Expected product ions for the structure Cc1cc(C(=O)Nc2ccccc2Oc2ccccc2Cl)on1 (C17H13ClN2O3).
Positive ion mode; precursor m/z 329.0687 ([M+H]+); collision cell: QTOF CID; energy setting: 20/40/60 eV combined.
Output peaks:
82.029 [67.4] "C4H4NO+",
84.044 [16.4] "C4H6NO+",
92.050 [5.9] "C6H6N+",
110.024 [97.6] "C5H4NO2+",
120.045 [14.2] "C7H6NO+",
129.070 [6.7],
154.066 [6.1] "C11H8N+",
156.081 [6.5] "C11H10N+",
183.068 [28.8],
184.076 [34.1] "C12H10NO+",
202.074 [53.5] "C11H10N2O2+",
219.045 [9.7],
246.032 [11.8] "C13H9ClNO2+",
311.059 [30.7] "C17H12ClN2O2+",
329.069 [100.0] "C17H14ClN2O3+"
Ion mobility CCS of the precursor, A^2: 173.1
